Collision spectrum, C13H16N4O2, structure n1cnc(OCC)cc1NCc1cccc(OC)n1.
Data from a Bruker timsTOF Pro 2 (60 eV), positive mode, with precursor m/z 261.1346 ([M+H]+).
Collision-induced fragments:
peakList <- data.frame(mz = c(79.042, 77.039, 107.037, 122.061, 94.065, 92.050, 93.056, 79.054),
  intensity = c(100, 62, 56, 51, 39, 27, 21, 18))
CCS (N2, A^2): 159.9
